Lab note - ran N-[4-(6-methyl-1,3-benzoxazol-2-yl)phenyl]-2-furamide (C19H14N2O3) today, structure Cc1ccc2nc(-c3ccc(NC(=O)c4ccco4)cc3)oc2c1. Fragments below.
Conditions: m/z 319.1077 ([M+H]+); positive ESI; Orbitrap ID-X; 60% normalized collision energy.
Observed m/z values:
• 79.0540 — 42 = C6H7+
• 95.0125 — 88 = C5H3O2+
• 107.0489 — 35
• 198.0913 — 13
• 223.0866 — 18 = C14H11N2O+
• 226.0863 — 100
• 251.0816 — 29 = C15H11N2O2+
